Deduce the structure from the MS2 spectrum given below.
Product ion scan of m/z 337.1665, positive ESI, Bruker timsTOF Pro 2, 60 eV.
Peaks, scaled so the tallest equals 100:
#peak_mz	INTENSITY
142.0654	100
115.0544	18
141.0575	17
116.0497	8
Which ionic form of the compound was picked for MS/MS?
[M+H]+
Enter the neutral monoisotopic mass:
336.1586
Formula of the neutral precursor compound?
C19H20N4O2
Please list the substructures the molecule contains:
amide, benzene ring, pyridine, pyrazole
Tentative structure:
O=C(CC1CCCO1)Nc1ccn(Cc2cccc3cccnc23)n1
